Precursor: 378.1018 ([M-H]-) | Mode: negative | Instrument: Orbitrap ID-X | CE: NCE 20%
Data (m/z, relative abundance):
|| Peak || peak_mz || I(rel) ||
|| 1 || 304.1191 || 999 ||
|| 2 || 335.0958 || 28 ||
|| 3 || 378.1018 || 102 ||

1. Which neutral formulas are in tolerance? C16H15F2N5O4 (-0.4 ppm), C19H17N5O2S (-3.2 ppm), C10H24F2N5O2PS2 (+3.6 ppm), C12H22F4N3O2PS (-4.1 ppm), C11H25Cl2FN5O2P (-4.3 ppm); 63 CHNOPSFCl formulas within 5 ppm
2. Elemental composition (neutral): C19H17N5O2S
3. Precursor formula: C19H16N5O2S-
4. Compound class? Organoheterocyclic compounds > Pyridines and derivatives > Phenylpyridines
5. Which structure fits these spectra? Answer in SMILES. N#Cc1c(N)nc(SCC(N)=O)c(C#N)c1-c1ccc(OCC2CC2)cc1
6. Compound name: BAY 60-6583
